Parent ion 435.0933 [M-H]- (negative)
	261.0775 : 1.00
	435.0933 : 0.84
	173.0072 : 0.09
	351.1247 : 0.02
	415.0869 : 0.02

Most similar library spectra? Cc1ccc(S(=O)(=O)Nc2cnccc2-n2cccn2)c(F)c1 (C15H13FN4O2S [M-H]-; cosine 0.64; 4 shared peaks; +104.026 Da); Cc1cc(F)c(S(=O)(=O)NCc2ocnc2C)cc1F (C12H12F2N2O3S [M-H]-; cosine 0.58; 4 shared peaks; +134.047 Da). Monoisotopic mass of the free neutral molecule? 436.1005. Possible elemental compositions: C22H17FN4O3S (+0.1 ppm), C22H23ClFO4P (-0.2 ppm), C20H19F3N4S2 (+0.6 ppm), C21H19ClF2N2O4 (+1.0 ppm), C25H16N4O2S (+2.7 ppm); 149 CHNOPSFCl formulas within 5 ppm. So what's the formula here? C22H17FN4O3S. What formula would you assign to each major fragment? 261.0775 C15H9N4O-, 173.0072 C7H6FO2S-. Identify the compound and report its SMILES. CS(=O)(=O)c1ccc(F)c(C(=O)Nc2ccc(-c3nc(-c4ccccc4)n[nH]3)cc2)c1. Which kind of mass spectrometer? Orbitrap ID-X. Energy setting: NCE 20%.
